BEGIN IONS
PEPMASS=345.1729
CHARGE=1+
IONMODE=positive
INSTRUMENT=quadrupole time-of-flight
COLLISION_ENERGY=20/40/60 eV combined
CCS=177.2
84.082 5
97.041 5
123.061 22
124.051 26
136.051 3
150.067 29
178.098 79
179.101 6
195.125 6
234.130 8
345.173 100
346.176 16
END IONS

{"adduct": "[M+H]+", "formula": "C18H21FN4O2", "smiles": "Cc1ccc(F)c(CC(=O)NC2CCCN(c3ncc[nH]c3=O)C2)c1"}
